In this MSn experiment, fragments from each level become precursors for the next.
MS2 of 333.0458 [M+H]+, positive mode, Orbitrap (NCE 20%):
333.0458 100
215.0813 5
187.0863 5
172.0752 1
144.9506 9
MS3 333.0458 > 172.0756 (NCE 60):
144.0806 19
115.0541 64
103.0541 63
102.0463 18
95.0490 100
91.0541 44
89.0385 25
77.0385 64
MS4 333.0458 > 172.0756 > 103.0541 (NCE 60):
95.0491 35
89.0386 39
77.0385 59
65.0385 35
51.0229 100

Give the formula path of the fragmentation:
C16H14ClN2O2S+ -(C5H4ClNOS)-> C11H10NO+
Question: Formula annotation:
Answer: C16H13ClN2O2S
Question: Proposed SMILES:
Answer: Cc1coc(-c2cc(NC(=O)c3ccc(Cl)s3)ccc2C)n1
